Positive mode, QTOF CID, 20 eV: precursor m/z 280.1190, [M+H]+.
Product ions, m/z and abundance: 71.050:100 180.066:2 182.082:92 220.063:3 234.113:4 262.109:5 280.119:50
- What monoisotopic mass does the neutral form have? 279.1107
- formula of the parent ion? C14H18NO5+
- Formula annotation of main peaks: 262.109 C14H16NO4+; 234.113 C13H16NO3+; 182.082 C9H12NO3+; 71.050 C4H7O+
- How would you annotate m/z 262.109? C14H16NO4+
- Which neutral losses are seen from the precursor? H2O (water) to 262.109; CH2O2 (formic acid (or H2O + CO)) to 234.113
- Identify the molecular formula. C14H17NO5
- Count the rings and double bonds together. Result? 7
- Contained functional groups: carboxylic acid; amide; benzene ring
- Name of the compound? 2-{3-methyl-4-[(2S)-oxolane-2-amido]phenoxy}acetic acid
- Candidate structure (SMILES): Cc1cc(OCC(=O)O)ccc1NC(=O)C1CCCO1
